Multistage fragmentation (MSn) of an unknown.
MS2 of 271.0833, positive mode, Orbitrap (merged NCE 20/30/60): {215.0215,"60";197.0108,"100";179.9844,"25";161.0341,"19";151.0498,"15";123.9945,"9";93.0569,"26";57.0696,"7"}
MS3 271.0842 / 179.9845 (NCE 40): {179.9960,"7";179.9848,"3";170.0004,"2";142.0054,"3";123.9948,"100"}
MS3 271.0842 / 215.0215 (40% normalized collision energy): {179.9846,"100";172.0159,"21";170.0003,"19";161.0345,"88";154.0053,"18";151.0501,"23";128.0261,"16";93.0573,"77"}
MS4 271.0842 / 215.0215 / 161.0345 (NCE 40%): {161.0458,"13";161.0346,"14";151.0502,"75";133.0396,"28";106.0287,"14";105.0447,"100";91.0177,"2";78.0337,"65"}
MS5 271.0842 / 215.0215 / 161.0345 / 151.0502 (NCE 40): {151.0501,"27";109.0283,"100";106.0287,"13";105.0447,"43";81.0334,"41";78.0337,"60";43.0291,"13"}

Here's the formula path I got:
C12H16ClN2O3+, minus C4H13NO gives C8H3ClNO2+
C12H16ClN2O3+, minus C4H8 gives C8H8ClN2O3+, minus ClH3O gives C8H5N2O2+
adduct: [M+H]+
formula: C12H15ClN2O3
smiles: CC(C)(C)NC(=O)Nc1cc(C(=O)O)ccc1Cl
name: 3-[(tert-butylcarbamoyl)amino]-4-chlorobenzoic acid
